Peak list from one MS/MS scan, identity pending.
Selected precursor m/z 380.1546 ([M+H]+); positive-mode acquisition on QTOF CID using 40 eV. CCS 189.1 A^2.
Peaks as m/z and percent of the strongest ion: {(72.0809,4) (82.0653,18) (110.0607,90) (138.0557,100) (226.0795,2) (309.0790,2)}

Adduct [M+H]+ -> M = 380.1546 - 1.0073 = 379.1473 Da
Formula: C19H23ClFN3O2, +2.7 ppm, RDBE 9 (one of 95 candidates at 10 ppm).
Explained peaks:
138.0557 C7H8NO2+, loss of C12H16ClFN2
82.0653 C5H8N+, loss of C14H16ClFN2O2
72.0809 C4H10N+, loss of C15H14ClFN2O2
Here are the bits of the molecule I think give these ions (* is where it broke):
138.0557 *C(=O)c1oc(CC)nc1C
82.0653 *C(*)N1CCCC1
72.0809 *N1CCCC1
Best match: CCc1nc(C)c(C(=O)NCC(c2c(F)cccc2Cl)N2CCCC2)o1 [C19H23ClFN3O2]
